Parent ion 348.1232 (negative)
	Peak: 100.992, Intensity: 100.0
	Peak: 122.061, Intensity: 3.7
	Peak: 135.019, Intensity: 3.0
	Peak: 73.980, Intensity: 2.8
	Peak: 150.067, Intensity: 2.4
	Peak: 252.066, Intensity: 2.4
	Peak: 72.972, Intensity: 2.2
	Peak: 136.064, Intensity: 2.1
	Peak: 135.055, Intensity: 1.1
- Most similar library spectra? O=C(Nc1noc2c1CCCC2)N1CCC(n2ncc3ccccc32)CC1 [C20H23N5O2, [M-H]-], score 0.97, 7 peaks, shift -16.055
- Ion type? [M-H]-
- Theoretical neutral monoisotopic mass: 349.1306
- Candidate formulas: C16H20ClN5O2 (-0.2 ppm), C13H20F5NO4 (-2.2 ppm), C9H16F5N7O2 (+5.5 ppm); 71 CHNOPSFCl formulas within 10 ppm
- What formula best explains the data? C16H20ClN5O2
- Total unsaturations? 9
- Molecular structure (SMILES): c1nn(C2CCN(C(=O)Nc3noc4c3CCCC4)CC2)cc1Cl
- Instrument: Bruker timsTOF Pro 2
- Energy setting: 60 eV
- Collision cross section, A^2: 189.8
